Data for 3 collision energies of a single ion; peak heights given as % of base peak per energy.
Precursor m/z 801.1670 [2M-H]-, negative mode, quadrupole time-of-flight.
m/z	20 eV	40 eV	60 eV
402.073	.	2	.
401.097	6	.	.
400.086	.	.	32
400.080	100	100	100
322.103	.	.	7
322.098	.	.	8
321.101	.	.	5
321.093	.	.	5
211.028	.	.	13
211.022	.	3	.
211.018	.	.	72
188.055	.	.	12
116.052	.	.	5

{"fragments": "400.080 C19H18N3O3S2-; 211.018 C8H7N2O3S-; 188.055 C11H10NS-", "formula": "C19H19N3O3S2", "smiles": "Cc1nc(Cc2ccccc2)sc1C(=O)Nc1cccc(NS(C)(=O)=O)c1"}
